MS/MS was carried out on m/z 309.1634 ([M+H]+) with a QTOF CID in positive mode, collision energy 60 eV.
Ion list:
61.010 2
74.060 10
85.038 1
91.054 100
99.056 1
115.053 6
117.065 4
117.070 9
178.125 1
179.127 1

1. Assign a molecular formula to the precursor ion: C16H25N2O2S+
2. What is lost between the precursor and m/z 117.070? C7H16N2O2S
3. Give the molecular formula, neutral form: C16H24N2O2S
4. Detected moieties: amide; primary amine; thioether; benzene ring; morpholine
5. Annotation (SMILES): CSCCC(N)C(=O)N1CCOC(Cc2ccccc2)C1
